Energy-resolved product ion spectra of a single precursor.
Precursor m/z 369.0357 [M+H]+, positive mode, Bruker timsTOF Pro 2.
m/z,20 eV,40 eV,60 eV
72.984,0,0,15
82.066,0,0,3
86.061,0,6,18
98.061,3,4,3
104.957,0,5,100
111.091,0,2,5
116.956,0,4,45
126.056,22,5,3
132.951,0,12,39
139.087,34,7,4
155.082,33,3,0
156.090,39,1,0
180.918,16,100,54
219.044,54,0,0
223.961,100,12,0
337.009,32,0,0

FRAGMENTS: 337.009 C11H14ClN2O4S2+, 223.961 C6H7ClNO2S2+, 219.044 C7H11N2O4S+, 180.918 C4H2ClO2S2+, 156.090 C7H12N2O2+, 155.082 C7H11N2O2+, 139.087 C7H11N2O+, 126.056 C6H8NO2+
FORMULA: C12H17ClN2O5S2
NAME: methyl 4-[2-(N-methyl-5-chlorothiophene-2-sulfonamido)acetamido]butanoate
SMILES: COC(=O)CCCNC(=O)CN(C)S(=O)(=O)c1ccc(Cl)s1
